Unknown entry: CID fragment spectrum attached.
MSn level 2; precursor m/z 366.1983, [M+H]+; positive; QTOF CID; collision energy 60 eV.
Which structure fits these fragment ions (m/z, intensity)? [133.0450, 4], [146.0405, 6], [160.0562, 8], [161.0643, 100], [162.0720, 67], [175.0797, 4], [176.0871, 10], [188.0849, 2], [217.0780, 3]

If [M+H]+ is correct, the neutral compound is 366.1983 - 1.0073 = 365.1910 Da.
formula_candidates=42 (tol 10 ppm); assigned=C22H24FN3O; error=+1.9 ppm; rdbe=12
Observed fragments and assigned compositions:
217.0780 C12H10FN2O+, loss of C10H15N
162.0720 C10H9FN+, loss of C12H16N2O
161.0643 C10H8FN+, loss of C12H17N2O
160.0562 C10H7FN+, loss of C12H18N2O
146.0405 C9H5FN+, loss of C13H20N2O
Substructure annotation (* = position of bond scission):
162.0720 *c1cc(C)nc2cc(F)ccc12
161.0643 *c1cc(C)nc2cc(F)ccc12
160.0562 *c1cc(C)nc2cc(F)ccc12
146.0405 *c1cc(*)c2ccc(F)cc2n1
Annotation: Cc1cc(C(=O)N2CCC(n3c(C)ccc3C)CC2)c2ccc(F)cc2n1, C22H24FN3O
